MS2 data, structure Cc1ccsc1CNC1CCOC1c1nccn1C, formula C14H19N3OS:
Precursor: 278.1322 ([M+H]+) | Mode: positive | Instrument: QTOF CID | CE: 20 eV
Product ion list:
111.027 100 C6H7S+
168.114 6 C8H14N3O+
180.114 11 C9H14N3O+
193.080 4
278.133 13 C14H20N3OS+
